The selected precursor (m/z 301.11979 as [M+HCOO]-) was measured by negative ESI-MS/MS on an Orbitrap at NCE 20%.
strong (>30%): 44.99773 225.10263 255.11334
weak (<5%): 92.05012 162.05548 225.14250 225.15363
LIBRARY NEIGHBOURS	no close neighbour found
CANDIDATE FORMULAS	C6H18FN6O2P (+1.2 ppm), C15H16N2O2 (+1.6 ppm), C10H19F3N2S (-2.0 ppm), C12H17FN2O3 (-2.9 ppm), C7H20N4O4S (+4.1 ppm); 11 CHNOPSFCl formulas within 5 ppm
FORMULA	C15H16N2O2
FRAGMENTS	255.11334 C15H15N2O2-, 225.10263 C14H13N2O-, 92.05012 C6H6N-
NEUTRAL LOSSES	CH2O2 (formic acid from the adduct) to 255.11334
SMILES	O=C(Cc1cccnc1)NC(CO)c1ccccc1
